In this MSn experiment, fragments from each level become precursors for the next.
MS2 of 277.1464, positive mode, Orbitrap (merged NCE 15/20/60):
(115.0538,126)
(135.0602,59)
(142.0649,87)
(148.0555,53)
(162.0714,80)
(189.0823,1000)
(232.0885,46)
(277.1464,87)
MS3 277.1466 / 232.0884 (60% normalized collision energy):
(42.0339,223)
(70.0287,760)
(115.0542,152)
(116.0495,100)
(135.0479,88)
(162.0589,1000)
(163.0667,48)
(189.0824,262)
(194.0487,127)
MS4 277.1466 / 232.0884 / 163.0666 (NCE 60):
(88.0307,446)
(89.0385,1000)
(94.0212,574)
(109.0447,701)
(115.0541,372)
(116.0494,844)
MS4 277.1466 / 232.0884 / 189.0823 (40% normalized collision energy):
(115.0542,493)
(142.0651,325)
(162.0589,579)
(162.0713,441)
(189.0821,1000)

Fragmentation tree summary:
C14H18FN4O+, minus C2H7N gives C12H11FN3O+, minus C3H3NO gives C9H8FN2+
C14H18FN4O+, minus C2H7N gives C12H11FN3O+, minus CHNO gives C11H10FN2+
Fragmented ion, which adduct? [M+H]+
Which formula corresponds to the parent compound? C14H17FN4O
What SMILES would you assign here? CCNC(=O)NC(C)c1ccc(-n2cccn2)c(F)c1
